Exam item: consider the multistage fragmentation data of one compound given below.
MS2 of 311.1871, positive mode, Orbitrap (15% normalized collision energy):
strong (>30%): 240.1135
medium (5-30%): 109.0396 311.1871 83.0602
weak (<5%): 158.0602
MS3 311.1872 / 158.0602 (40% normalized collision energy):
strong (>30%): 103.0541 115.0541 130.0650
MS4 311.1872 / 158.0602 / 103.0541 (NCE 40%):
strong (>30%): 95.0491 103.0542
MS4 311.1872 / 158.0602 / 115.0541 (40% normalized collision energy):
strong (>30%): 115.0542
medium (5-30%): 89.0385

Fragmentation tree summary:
C18H23N4O+, minus C8H15N3 gives C10H8NO+, minus C2HNO gives C8H7+
C18H23N4O+, minus C8H15N3 gives C10H8NO+, minus CHNO gives C9H7+
ADDUCT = [M+H]+
FORMULA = C18H22N4O
SMILES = Cn1cc(C(=O)Nc2ccc(C3CC3NCC3CC3)cc2)cn1
